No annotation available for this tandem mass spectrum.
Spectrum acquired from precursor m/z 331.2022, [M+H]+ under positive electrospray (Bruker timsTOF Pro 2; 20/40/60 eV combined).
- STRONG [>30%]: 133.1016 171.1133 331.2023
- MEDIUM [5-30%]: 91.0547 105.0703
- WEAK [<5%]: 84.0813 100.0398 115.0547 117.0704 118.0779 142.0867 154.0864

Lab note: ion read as [M+H]+, so M = 331.2022 - 1.0073 = 330.1949 Da.
Of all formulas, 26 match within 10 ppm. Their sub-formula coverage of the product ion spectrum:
C16H27FN2O4 -1.7 ppm, 97%
C19H26N2O3 +1.8 ppm, 100%
C13H27N6O2P +4.9 ppm, 99%
C12H23FN8O2 +6.4 ppm, 99%
C16H30N2O3S -8.5 ppm, 97%
Fragment-based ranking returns C19H26N2O3; error = +1.8 ppm, RDBE = 8.
Given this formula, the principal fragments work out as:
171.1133 C8H15N2O2+, loss of C11H12O
142.0867 C7H12NO2+, loss of C12H15NO
133.1016 C10H13+, loss of C9H14N2O3
118.0779 C9H10+, loss of C10H17N2O3
117.0704 C9H9+, loss of C10H18N2O3
105.0703 C8H9+, loss of C11H18N2O3
91.0547 C7H7+, loss of C12H20N2O3; benzyl/tropylium
Structural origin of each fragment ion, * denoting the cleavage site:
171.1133 *N1CCC(CN2CCOC2=O)C1
133.1016 *Cc1c(C)cc(C)cc1C
118.0779 *c1c(C)cc(C)cc1C
117.0704 *c1c(C)cc(C)cc1C
Conclusion: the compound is Cc1cc(C)c(CC(=O)N2CCC(CN3CCOC3=O)C2)c(C)c1, formula C19H26N2O3.
The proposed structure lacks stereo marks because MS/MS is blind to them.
